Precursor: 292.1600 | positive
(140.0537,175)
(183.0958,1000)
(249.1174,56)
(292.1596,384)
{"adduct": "[M+H]+", "formula": "C14H21N5S", "fragments": "249.1174 C12H17N4S+, 183.0958 C9H15N2S+, 140.0537 C7H10NS+", "smiles": "C1CCn2c1nnc2CN(C)Cc1csc(C(C)C)n1", "name": "methyl({[2-(propan-2-yl)-1,3-thiazol-4-yl]methyl})({5H,6H,7H-pyrrolo[2,1-c][1,2,4]triazol-3-yl}methyl)amine", "instrument": "Bruker timsTOF Pro 2", "collision_energy": "20 eV", "ccs": "167.9"}
